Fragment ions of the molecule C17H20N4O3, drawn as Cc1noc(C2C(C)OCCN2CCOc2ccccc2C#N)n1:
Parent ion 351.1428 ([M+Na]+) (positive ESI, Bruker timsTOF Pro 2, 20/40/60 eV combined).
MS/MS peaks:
{84.0449 | 7 [C4H6NO+] / 99.0686 | 32 / 126.0920 | 9 [C7H12NO+] / 146.0612 | 5 [C9H8NO+] / 239.0803 | 7 [C12H12N2NaO2+] / 245.1289 | 100 [C14H17N2O2+] / 267.1107 | 49 [C14H16N2NaO2+] / 351.1433 | 86 [C17H20N4NaO3+]}
Collision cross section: 176.8
